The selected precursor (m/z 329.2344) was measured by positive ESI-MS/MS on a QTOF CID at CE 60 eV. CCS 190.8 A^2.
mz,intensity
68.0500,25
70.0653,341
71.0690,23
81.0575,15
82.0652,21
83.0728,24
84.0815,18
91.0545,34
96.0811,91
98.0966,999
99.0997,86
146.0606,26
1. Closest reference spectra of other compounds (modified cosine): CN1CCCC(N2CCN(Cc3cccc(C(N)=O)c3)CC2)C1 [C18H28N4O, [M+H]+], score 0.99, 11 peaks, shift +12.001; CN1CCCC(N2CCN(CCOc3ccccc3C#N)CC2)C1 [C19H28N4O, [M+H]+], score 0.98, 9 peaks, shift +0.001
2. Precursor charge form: [M+H]+
3. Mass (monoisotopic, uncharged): 328.2263
4. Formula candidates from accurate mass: C19H28N4O (+2.5 ppm), C9H29FN10S (-3.1 ppm), C18H33ClN2O (-3.1 ppm), C16H32N4OS (-7.8 ppm); 13 CHNOPSFCl formulas within 10 ppm
5. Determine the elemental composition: C19H28N4O
6. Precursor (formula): C19H29N4O+
7. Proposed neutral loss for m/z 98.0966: C13H17N3O
8. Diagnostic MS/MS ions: 91.0545 = benzyl/tropylium
9. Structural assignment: COc1ccc(CN2CCN(C3CCCN(C)C3)CC2)cc1C#N
